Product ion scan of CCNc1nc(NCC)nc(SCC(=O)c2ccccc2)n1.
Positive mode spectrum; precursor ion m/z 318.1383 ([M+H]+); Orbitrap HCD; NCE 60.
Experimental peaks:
strong (>30%): 68.024 96.056 105.034
medium (5-30%): 43.029 71.060 91.054 95.049 124.087
weak (<5%): 53.039 114.067 135.027 137.083 152.094 166.110 170.050 184.066 198.082 202.045 212.098 213.106
